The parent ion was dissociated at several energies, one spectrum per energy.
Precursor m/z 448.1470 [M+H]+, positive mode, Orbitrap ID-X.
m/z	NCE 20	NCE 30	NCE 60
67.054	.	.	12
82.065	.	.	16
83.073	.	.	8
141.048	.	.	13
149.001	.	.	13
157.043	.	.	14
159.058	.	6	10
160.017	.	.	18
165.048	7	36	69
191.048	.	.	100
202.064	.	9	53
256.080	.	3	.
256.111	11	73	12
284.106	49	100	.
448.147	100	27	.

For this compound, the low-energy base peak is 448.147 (C20H26N5O3S2+) and the high-energy base peak is 191.048 (C6H11N2O3S+).
Question: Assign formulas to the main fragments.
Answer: 284.106 C12H18N3O3S+, 256.111 C11H18N3O2S+, 202.064 C7H12N3O2S+, 191.048 C6H11N2O3S+, 165.048 C8H9N2S+, 160.017 C4H6N3O2S+, 157.043 C6H9N2OS+, 82.065 C5H8N+
Question: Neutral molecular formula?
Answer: C20H25N5O3S2
Question: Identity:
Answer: N-(6-METHYL-1,3-BENZOTHIAZOL-2-YL)-1-{[1-(PROPAN-2-YL)-1H-IMIDAZOL-4-YL]SULFONYL}PIPERIDINE-4-CARBOXAMIDE
Question: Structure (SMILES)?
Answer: CC(C)n1cnc(S(=O)(=O)N2CCC(C(=O)Nc3nc4ccc(C)cc4s3)CC2)c1
